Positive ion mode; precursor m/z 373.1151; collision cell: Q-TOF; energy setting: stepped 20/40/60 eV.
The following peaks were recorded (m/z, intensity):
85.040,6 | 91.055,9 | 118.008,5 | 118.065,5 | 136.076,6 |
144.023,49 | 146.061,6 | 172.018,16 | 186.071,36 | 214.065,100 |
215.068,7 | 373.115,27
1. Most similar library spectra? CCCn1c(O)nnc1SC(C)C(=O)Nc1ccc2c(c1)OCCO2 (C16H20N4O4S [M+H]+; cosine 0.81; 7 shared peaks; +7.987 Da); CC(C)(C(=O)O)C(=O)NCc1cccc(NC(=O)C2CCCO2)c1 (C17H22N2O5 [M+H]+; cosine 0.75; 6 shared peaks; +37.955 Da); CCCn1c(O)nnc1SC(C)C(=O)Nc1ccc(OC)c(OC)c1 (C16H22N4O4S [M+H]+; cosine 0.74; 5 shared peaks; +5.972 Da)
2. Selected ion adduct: [M+H]+
3. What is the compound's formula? C15H18F2N4O3S
4. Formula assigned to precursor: C15H19F2N4O3S+
5. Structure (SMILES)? CCCn1c(O)nnc1SC(C)C(=O)Nc1ccc(OC(F)F)cc1
